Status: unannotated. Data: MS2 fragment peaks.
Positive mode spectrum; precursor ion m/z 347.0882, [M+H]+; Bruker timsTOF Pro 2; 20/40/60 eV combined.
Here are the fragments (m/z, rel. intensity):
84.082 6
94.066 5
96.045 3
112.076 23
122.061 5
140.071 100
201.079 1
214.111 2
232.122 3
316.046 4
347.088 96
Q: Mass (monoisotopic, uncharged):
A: 346.0799
Q: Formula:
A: C14H16F2N2O4S
Q: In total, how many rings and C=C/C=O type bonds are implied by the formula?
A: 7
Q: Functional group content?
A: amide, lactam, benzene ring
Q: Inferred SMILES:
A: CN1CCC(C(=O)Nc2cccc(S(=O)(=O)C(F)F)c2)CC1=O
